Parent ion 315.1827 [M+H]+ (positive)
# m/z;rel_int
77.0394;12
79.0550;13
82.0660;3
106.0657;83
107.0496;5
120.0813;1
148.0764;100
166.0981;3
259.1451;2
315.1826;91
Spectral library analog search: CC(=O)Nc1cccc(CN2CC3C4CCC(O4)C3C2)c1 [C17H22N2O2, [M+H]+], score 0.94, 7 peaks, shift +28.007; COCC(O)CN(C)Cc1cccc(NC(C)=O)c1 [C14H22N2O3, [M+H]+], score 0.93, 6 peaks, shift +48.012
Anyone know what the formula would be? C17H22N4O2
Predicted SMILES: CC(=O)Nc1cccc(CN2CCC(c3nc(C)no3)CC2)c1
Instrument: Bruker timsTOF Pro 2
CE: stepped 20/40/60 eV
Collision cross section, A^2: 173.4
